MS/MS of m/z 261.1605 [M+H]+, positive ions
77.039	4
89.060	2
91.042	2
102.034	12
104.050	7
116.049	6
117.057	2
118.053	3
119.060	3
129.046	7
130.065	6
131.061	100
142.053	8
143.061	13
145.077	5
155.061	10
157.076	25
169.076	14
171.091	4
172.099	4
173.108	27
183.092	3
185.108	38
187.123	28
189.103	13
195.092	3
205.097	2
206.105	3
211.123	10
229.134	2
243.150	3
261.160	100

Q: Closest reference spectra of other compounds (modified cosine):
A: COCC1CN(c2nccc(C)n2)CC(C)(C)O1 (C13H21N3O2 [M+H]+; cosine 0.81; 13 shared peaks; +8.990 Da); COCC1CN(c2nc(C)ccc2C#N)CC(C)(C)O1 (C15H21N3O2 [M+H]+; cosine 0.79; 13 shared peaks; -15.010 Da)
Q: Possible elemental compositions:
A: C12H21FN2O3 (-1.5 ppm), C15H20N2O2 (+2.9 ppm), C10H21ClN6 (+6.2 ppm), C10H20F4N2O (+7.9 ppm), C8H17FN8O (+8.8 ppm); 8 CHNOPSFCl formulas within 10 ppm
Q: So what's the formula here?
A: C15H20N2O2
Q: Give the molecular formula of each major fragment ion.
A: 187.123 C12H15N2+, 185.108 C12H13N2+, 131.061 C8H7N2+
Q: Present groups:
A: methoxy; aniline nitrogen; nitrile; benzene ring; morpholine
Q: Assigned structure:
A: COCC1CN(c2ccc(C#N)cc2)CC(C)(C)O1
Q: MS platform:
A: Bruker timsTOF Pro 2
Q: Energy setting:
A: 20/40/60 eV combined
